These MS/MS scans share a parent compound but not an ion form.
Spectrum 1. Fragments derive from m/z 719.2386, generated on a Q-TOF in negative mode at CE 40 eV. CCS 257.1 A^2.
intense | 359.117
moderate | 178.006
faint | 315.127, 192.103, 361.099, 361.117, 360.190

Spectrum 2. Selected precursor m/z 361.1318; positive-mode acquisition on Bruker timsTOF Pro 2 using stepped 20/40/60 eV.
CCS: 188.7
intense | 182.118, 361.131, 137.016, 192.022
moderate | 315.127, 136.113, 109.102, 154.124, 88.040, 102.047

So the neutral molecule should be 360.1229 from 719.2386 as [2M-H]-; 360.1245 from 361.1318 as [M+H]+.
- What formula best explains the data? C19H21ClN2O3
- MS2 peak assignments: from the [M+H]+ precursor, 315.127 C18H20ClN2O+; 192.022 C10H7ClNO+; 182.118 C10H16NO2+; 136.113 C9H14N+; 109.102 C8H13+
- What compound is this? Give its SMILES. O=C(O)C1CC2CCCCC2N1Cc1ncc(-c2cccc(Cl)c2)o1
